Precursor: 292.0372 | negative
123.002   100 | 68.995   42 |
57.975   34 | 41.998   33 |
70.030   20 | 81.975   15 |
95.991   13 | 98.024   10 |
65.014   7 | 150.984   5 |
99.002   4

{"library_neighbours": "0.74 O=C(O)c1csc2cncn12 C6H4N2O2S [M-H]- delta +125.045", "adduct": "[M-H]-", "neutral_mass": "293.0446", "formula": "C10H10F3N3O2S", "precursor_ion": "C10H9F3N3O2S-", "fragments": "123.002 C5H3N2S-, 68.995 CF3-, 41.998 CNO-", "smiles": "CC(O)(CNC(=O)c1csc2cncn12)C(F)(F)F", "instrument": "Orbitrap ID-X", "collision_energy": "NCE 60"}
